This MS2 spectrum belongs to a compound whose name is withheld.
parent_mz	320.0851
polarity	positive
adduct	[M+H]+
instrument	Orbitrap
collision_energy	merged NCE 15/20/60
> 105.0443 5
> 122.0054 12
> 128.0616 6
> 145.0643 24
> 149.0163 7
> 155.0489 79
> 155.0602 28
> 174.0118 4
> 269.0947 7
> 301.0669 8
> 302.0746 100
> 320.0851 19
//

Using [M+H]+, the arithmetic 320.0851 - 1.0073 gives 319.0778 Da for M.
There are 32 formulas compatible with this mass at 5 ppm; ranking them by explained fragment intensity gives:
C18H13N3OS -0.3 ppm, 100%
C8H11F2N9OS +0.9 ppm, 100%
C15H14FN3O2S -3.9 ppm, 100%
C15H11F2N3O3 +3.1 ppm, 93%
C9H19ClFN3O4S +2.9 ppm, 90%
Rather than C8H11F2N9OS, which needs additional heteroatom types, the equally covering C18H13N3OS is selected (-0.3 ppm, RDBE 14).
Diagnostic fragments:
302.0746 C18H12N3S+, loss of water (H2O)
301.0669 C18H11N3S+, loss of H3O
174.0118 C8H4N3S+, loss of C10H10O
155.0489 C11H7O+, loss of C7H7N3S
149.0163 C7H5N2S+, loss of C11H9NO
128.0616 C10H8+, loss of C8H6N3OS
Suggested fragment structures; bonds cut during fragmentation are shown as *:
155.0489 *C(=O)c1cccc2ccccc12
149.0163 *c1c(C)ccc2nsnc12
128.0616 *c1cccc2ccccc12
This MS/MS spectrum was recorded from Cc1ccc2nsnc2c1NC(=O)c1cccc2ccccc12, which has the formula C18H13N3OS.
